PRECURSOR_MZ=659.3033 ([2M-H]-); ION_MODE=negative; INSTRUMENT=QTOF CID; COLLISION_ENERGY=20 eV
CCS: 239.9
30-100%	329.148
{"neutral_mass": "330.1555", "formula": "C16H21F3N2O2", "rdbe": "6"}
